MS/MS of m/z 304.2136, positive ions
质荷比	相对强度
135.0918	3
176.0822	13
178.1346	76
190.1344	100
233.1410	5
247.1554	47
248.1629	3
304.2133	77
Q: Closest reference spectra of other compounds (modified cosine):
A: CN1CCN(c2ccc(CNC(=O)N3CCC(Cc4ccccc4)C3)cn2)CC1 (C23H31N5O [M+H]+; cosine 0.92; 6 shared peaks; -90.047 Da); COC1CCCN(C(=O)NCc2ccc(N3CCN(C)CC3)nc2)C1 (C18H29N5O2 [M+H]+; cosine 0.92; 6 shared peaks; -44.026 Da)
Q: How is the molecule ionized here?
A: [M+H]+
Q: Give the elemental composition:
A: C16H25N5O
Q: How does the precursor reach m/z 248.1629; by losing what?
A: C3H6N
Q: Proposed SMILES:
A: CN1CCN(c2ccc(CNC(=O)NCC3CC3)cn2)CC1
Q: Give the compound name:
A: 3-(cyclopropylmethyl)-1-{[6-(4-methylpiperazin-1-yl)pyridin-3-yl]methyl}urea
Q: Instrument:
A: Bruker timsTOF Pro 2
Q: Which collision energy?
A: 20 eV
Q: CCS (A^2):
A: 184.3
